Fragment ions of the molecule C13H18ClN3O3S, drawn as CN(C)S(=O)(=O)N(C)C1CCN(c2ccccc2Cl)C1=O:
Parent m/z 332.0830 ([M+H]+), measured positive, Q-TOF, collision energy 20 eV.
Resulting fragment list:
dominant [above 30% of base peak]: 287.0258 [C11H12ClN2O3S+] | intermediate [5-30%]: 223.0636 [C11H12ClN2O+], 259.0302 [C10H12ClN2O2S+], 332.0833 [C13H19ClN3O3S+] | minor [below 5%]: 140.0264 [C7H7ClN+]
